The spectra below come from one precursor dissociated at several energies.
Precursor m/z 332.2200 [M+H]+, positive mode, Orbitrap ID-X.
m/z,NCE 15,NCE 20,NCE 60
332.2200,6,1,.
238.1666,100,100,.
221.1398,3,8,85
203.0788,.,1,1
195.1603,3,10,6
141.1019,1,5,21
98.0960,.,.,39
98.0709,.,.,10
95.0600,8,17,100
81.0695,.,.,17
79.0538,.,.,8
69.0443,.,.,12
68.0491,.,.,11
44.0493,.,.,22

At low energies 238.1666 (C11H20N5O+) dominates the spectrum; 95.0600 (C5H7N2+) does so at high energies.
1. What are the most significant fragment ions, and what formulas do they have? 238.1666 C11H20N5O+; 221.1398 C11H17N4O+; 141.1019 C7H13N2O+; 98.0960 C6H12N+; 98.0709 C4H8N3+; 95.0600 C5H7N2+; 81.0695 C6H9+; 69.0443 C3H5N2+
2. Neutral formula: C16H25N7O
3. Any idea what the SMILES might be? Cc1nc(C)n(CC2CCCN(C(=O)NC(C)c3cn[nH]c3)C2)n1
